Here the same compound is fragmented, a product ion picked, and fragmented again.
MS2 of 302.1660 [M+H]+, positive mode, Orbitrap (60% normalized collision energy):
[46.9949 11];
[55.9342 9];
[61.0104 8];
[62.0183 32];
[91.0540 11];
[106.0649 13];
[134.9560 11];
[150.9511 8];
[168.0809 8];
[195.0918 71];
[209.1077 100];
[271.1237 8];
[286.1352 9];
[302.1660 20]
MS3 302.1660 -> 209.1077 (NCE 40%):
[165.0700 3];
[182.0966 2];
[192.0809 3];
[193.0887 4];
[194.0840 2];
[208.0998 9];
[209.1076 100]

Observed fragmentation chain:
C20H20N3+ -(C6H7N)-> C14H13N2+
{"formula": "C20H19N3", "class": "Benzene and substituted derivatives / Diphenylmethanes", "smiles": "c1cc(N)ccc1C(=C1C=CC(=N)C(C)=C1)c1ccc(N)cc1"}
